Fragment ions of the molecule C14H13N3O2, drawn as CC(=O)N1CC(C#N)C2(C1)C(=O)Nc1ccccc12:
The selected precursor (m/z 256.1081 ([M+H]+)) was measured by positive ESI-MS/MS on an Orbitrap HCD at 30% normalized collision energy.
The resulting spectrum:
tall (over 30%) at m/z 214.0971 [C12H12N3O+].
medium (5 to 30%) at m/z 196.0865 [C12H10N3+],185.0705 [C11H9N2O+],43.0177 [C2H3O+].
short (up to 5%) at m/z 42.0337 [C2H4N+],147.0314 [C8H5NO2+],169.0757 [C11H9N2+],157.0755 [C10H9N2+].
